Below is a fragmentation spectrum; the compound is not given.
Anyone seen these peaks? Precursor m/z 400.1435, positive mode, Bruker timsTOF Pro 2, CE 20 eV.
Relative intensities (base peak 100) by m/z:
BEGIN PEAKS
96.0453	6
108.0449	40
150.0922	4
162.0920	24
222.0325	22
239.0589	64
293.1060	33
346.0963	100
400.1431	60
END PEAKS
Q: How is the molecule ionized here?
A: [M+H]+
Q: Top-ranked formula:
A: C21H22ClN3O3
Q: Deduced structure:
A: O=C(NCc1ccc(OCC2CC2)nc1)c1cc(N2CCCC2=O)ccc1Cl
